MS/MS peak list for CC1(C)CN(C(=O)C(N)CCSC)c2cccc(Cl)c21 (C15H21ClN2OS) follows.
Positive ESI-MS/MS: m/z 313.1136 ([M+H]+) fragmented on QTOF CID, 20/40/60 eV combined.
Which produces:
dominant, >30%: m/z 104.0533 [C4H10NS+]
intermediate, 5-30%: m/z 140.0265 [C7H7ClN+], 182.0734 [C10H13ClN+], 265.1105 [C14H18ClN2O+], 313.1138 [C15H22ClN2OS+]
minor, <5%: m/z 209.0846 [C11H14ClN2+], 237.0790 [C12H14ClN2O+]
Ion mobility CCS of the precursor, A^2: 177.5
